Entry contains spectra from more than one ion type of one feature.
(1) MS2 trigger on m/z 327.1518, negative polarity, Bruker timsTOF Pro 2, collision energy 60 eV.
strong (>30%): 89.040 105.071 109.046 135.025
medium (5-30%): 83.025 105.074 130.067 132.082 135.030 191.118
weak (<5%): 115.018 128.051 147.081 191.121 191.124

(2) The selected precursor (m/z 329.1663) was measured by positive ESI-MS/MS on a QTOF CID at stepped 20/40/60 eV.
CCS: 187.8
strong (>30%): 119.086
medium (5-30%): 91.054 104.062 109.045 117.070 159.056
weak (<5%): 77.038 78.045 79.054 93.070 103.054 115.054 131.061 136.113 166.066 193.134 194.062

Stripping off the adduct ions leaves 328.1591 from 327.1518 as [M-H]-, 328.1590 from 329.1663 as [M+H]+.
Q: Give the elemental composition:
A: C19H21FN2O2
Q: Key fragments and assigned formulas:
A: from the [M+H]+ precursor, 119.086 C9H11+, 117.070 C9H9+, 109.045 C7H6F+, 104.062 C8H8+, 91.054 C7H7+
Q: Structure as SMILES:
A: CCc1ccc(CNC(=O)CNC(=O)Cc2cccc(F)c2)cc1
Q: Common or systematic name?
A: N-[(4-ethylphenyl)methyl]-2-[2-(3-fluorophenyl)acetamido]acetamide
